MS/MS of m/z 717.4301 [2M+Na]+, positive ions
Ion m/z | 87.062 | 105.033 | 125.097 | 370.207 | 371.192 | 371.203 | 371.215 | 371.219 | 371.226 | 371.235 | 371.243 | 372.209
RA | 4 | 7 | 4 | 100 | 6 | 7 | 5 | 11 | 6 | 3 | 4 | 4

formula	C19H29N3O3
fragments	125.097 C8H13O+
groups	carboxylic acid; amide; pyrazole
smiles	Cn1nc(C2CCCC2)cc1C(=O)NCC1CCC(CC(=O)O)CC1
instrument	Bruker timsTOF Pro 2
collision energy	60 eV
ccs	275.0
